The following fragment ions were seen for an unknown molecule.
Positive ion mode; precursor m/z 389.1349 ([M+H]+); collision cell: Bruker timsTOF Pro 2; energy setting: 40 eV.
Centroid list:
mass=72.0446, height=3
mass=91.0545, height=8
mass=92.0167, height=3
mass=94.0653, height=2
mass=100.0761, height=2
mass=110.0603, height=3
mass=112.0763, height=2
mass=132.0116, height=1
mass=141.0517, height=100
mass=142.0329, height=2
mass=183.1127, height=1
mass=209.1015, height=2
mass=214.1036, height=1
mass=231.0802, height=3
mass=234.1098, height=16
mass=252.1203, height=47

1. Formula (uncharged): C17H22F2N2O4S
2. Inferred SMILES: CN(C)C(=O)C1CC2OCCC2N1S(=O)(=O)Cc1ccc(C(F)F)cc1
